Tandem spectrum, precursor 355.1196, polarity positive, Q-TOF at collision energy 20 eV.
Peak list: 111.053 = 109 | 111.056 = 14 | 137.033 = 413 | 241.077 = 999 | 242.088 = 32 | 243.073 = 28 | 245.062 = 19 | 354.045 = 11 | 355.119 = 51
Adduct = [M+Na]+
Neutral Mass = 332.1307
Precursor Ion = C16H20N4NaO2S+
Fragments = 241.077 C12H14N2NaS+, 137.033 C4H6N2NaO2+, 111.053 C3H8N2NaO+
Formula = C16H20N4O2S
Rdbe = 9
Groups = amide; urea; benzene ring; thiazole
Smiles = c1(NC(=O)NCC(=O)NC)nc(C)c(Cc2cccc(C)c2)s1
